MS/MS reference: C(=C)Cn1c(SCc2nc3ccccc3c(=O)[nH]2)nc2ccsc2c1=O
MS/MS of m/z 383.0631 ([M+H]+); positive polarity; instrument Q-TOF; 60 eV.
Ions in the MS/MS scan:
102.034; 0.189
104.050; 0.187
120.044; 0.244
126.001; 0.147
129.045; 0.219 (C8H5N2+)
130.029; 0.329 (C8H4NO+)
132.045; 0.259
147.056; 1.000 (C8H7N2O+)
153.012; 0.272 (C6H5N2OS+)
167.957; 0.119 (C6H2NOS2+)
190.019; 0.123 (C9H6N2OS+)
191.028; 0.714 (C9H7N2OS+)
196.984; 0.078 (C7H5N2OS2+)
197.072; 0.143
203.027; 0.117
309.047; 0.082
Ion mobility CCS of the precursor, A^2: 184.8
